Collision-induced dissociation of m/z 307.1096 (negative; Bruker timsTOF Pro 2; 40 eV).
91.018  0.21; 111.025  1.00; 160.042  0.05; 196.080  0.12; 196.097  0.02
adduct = [M-H]-
formula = C15H17FN2O4
fragments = 196.080 C10H11FNO2-, 91.018 C6H3O-
rdbe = 8
smiles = CCCN(C(=O)c1c(O)cccc1F)C1CC(=O)N(C)C1=O
